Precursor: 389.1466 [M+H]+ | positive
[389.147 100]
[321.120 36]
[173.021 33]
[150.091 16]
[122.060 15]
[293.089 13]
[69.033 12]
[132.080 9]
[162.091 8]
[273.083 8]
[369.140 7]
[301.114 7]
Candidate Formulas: C21H19F3N2O2 (-1.4 ppm), C17H26FN2O3PS (+1.9 ppm), C14H16F4N8O (+2.6 ppm); 64 CHNOPSFCl formulas within 5 ppm
Formula: C21H19F3N2O2
Fragments: 321.120 C17H16F3N2O+, 293.089 C15H12F3N2O+, 273.083 C15H11F2N2O+, 173.021 C8H4F3O+, 162.091 C10H12NO+, 132.080 C9H10N+, 122.060 C7H8NO+, 69.033 C4H5O+
Smiles: O=C(Nc1ccc2c(c1)N(C(=O)C1CC1)CCC2)c1ccc(C(F)(F)F)cc1
Instrument: Orbitrap ID-X
Collision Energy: merged NCE 20/45/60
